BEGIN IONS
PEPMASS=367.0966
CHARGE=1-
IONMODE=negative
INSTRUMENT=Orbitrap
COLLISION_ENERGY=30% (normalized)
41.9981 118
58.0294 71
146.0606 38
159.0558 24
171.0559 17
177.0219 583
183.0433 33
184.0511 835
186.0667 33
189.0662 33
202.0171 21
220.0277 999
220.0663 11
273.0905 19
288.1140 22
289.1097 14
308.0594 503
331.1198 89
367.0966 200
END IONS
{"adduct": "[M-H]-", "neutral_mass": "368.1040", "fragments": "308.0594 C17H11ClN3O-; 220.0277 C10H7ClN3O-; 184.0511 C10H6N3O-; 177.0219 C9H6ClN2-; 41.9981 CNO-", "diagnostic_ions": "41.9981 = cyanate", "formula": "C19H17ClN4O2", "smiles": "NC(=O)CC(NC(=O)c1cn[nH]c1-c1ccccc1Cl)c1ccccc1"}
